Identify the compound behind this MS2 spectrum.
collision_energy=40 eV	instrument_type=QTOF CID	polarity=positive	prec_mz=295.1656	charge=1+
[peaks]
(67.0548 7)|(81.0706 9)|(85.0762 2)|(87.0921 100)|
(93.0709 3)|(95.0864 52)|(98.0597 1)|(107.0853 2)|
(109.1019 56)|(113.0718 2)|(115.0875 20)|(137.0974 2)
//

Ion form [M+H]+; neutral M computed as 295.1656 - 1.0073 = 294.1583.
21 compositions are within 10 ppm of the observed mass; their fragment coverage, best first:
C15H22N2O4 +1.2 ppm, 99%
C9H23N6O3P +4.8 ppm, 99%
C8H19FN8O3 +6.5 ppm, 99%
C13H19FN6O -7.2 ppm, 99%
C13H21F3N2O2 +9.6 ppm, 99%
Tie-break: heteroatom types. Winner C15H22N2O4 (+1.2 ppm, RDBE 6); runner-up C9H23N6O3P needs more element kinds.
Here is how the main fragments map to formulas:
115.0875 C5H11N2O+, loss of C10H12O3
109.1019 C8H13+, loss of C7H10N2O4
95.0864 C7H11+, loss of C8H12N2O4
93.0709 C7H9+, loss of C8H14N2O4
87.0921 C4H11N2+, loss of C11H12O4
81.0706 C6H9+, loss of C9H14N2O4
67.0548 C5H7+, loss of C10H16N2O4
Annotated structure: 2-[4-(2-{bicyclo[2.2.1]heptan-2-yl}acetyl)piperazin-1-yl]-2-oxoacetic acid (C15H22N2O4), O=C(O)C(=O)N1CCN(C(=O)CC2CC3CCC2C3)CC1
